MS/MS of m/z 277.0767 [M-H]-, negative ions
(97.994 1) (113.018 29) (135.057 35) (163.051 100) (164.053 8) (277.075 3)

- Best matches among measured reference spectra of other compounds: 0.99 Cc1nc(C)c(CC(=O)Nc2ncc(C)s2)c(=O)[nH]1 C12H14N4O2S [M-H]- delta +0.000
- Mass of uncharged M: 278.0837
- What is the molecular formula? C12H14N4O2S
- Major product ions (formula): 163.051 C8H7N2O2-; 135.057 C7H7N2O-; 113.018 C4H5N2S-
- Give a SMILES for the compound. Cc1csc(NC(=O)Cc2c(C)nc(C)[nH]c2=O)n1
- Which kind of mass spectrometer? Bruker timsTOF Pro 2
- CE: stepped 20/40/60 eV
- CCS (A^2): 166.2
